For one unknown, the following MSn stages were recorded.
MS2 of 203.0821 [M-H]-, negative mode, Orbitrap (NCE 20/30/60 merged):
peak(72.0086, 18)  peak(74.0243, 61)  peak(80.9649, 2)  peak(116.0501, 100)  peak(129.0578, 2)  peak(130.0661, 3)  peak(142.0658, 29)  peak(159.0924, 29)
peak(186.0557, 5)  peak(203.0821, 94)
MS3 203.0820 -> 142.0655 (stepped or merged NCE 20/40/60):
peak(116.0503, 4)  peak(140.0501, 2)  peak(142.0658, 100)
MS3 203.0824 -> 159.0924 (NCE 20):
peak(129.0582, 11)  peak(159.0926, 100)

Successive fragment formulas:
C11H11N2O2- -(CH3NO2)-> C10H8N-
C11H11N2O2- -(CO2)-> C10H11N2-
{"formula": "C11H12N2O2", "smiles": "NC(Cc1c[nH]c2ccccc12)C(=O)O", "name": "tryptophan", "reported_from": "Atractylodes lancea, Solanum lycopersicum, Caenorhabditis elegans, Pisum sativum and others"}
